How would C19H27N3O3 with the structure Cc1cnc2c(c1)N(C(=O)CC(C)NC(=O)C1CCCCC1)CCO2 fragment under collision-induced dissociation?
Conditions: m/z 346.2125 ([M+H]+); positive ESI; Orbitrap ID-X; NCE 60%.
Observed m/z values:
dominant [30-100%]:
151.0864 83.0852 69.0332
intermediate [5-30%]:
44.0493 55.0540 86.0597 98.0597 128.1069
